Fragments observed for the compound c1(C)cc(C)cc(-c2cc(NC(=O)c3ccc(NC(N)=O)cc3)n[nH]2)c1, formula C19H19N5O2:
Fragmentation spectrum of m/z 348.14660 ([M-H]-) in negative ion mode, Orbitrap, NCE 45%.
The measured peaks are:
30-100%: 212.08228 [C12H10N3O-]	305.14020 [C18H17N4O-] | 5-30%: 41.99808 [CNO-]	92.05002 [C6H6N-]	186.10307 [C11H12N3-] | 0-5%: 135.05566 [C7H7N2O-]	186.06601 [C10H8N3O-]	287.12949 [C18H15N4-]	331.12158
